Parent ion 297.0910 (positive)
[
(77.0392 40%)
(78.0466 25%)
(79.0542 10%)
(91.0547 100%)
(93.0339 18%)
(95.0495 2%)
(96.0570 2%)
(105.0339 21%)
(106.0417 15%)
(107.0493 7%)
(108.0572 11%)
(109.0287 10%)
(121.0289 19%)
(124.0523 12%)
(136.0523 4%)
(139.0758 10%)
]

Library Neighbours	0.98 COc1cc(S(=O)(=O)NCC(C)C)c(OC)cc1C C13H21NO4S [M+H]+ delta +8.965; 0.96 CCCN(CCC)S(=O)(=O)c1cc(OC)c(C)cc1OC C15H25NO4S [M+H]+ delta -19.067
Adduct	[M+H]+
Neutral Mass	296.0831
Formula	C13H16N2O4S
Fragments	105.0339 C7H5O+, 91.0547 C7H7+, 77.0392 C6H5+
Smiles	Cc1cc(OC)c(S(=O)(=O)n2ccc(C)n2)cc1OC
Instrument	Bruker timsTOF Pro 2
Collision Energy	60 eV
Ccs	161.9
